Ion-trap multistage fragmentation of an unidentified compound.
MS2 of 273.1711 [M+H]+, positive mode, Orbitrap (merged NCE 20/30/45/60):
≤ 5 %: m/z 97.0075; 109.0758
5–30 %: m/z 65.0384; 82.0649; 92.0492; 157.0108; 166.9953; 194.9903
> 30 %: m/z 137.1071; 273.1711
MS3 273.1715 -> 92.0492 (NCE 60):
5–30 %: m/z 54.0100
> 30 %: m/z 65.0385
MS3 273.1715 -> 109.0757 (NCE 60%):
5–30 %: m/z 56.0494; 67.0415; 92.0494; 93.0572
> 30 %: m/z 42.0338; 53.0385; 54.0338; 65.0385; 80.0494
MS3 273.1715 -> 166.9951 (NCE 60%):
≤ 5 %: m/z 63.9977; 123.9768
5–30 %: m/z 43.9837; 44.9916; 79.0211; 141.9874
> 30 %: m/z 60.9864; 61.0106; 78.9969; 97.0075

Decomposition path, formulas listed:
C15H21N4O+ -(C9H15N3O)-> C6H6N+
C15H21N4O+ -(C9H12N2O)-> C6H9N2+
Question: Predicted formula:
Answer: C15H20N4O
Question: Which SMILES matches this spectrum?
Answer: Cc1nn(C)c(C)c1C(C)C(=O)NCc1cccnc1
